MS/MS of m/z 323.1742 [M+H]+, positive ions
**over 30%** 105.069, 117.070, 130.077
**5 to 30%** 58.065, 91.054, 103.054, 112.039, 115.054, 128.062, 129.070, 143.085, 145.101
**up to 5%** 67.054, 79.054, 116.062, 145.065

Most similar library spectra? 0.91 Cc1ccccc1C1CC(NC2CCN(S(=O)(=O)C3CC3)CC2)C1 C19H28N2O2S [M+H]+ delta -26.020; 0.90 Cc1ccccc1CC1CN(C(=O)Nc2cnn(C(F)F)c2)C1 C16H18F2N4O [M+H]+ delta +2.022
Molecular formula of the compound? C20H22N2O2
Fragment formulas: 145.101 C11H13+; 130.077 C10H10+; 117.070 C9H9+; 105.069 C8H9+; 91.054 C7H7+
What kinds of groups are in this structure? amide, benzene ring, pyridine
Translate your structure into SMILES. C1CC1N(C(=O)c1ncccc1O)C1CC(c2ccccc2C)C1
MS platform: Orbitrap ID-X
Collision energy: NCE 60
